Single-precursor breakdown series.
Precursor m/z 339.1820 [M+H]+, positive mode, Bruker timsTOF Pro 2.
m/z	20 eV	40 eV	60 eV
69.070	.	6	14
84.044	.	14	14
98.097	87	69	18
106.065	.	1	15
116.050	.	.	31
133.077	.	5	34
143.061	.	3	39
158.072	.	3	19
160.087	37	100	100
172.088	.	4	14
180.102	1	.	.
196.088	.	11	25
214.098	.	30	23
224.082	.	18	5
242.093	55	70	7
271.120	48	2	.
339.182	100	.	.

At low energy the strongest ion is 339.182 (C19H23N4O2+), but at high energy 160.087 (C9H10N3+) outgrows it.
Fragments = 271.120 C14H15N4O2+; 242.093 C13H12N3O2+; 224.082 C13H10N3O+; 214.098 C12H12N3O+; 196.088 C12H10N3+; 172.088 C10H10N3+; 160.087 C9H10N3+; 158.072 C9H8N3+
Formula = C19H22N4O2
Smiles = [nH]1nccc1-c1cccc(NC(=O)C2CC(=O)N(C3CCCC3)C2)c1
